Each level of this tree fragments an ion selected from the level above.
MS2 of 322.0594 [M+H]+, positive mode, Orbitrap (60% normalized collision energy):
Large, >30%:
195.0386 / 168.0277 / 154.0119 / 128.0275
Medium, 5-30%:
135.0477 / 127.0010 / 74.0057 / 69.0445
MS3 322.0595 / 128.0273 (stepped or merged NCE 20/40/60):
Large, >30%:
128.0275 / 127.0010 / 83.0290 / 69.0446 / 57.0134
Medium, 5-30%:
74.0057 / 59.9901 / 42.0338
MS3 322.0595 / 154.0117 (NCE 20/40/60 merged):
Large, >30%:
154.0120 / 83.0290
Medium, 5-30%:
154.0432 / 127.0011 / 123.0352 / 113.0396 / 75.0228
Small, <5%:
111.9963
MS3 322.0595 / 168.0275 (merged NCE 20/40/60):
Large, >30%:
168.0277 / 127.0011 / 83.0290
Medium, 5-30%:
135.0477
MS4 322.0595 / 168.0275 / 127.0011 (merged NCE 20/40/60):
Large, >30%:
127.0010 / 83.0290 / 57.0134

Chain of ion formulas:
C13H13FN5S2+, minus C9H7FN2S gives C4H6N3S+
C13H13FN5S2+, minus C6H8N4S gives C7H5FNS+
{"formula": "C13H12FN5S2", "smiles": "c1cc2nc(N3CCN(c4cnsn4)CC3)sc2cc1F"}
